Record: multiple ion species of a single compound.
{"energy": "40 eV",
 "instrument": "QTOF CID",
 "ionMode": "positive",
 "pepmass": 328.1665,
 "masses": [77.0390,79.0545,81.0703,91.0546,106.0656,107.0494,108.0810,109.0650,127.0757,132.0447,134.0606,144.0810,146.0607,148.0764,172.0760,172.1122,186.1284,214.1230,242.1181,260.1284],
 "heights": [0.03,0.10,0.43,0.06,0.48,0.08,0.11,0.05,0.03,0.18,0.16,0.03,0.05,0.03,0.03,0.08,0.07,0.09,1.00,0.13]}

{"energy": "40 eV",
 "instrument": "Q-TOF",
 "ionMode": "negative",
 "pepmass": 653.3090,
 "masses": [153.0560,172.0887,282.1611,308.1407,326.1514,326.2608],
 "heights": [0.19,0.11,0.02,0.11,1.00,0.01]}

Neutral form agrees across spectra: 327.1592 from 328.1665 as [M+H]+; 327.1581 from 653.3090 as [2M-H]-.
{"formula": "C18H21N3O3", "fragments": "from the [2M-H]- precursor, 326.1514 C18H20N3O3-; 308.1407 C18H18N3O2-; 172.0887 C10H10N3-; 153.0560 C8H9O3-", "smiles": "O=C(CC1(C(=O)O)CCCC1)Nc1cccc(Cn2cccn2)c1"}
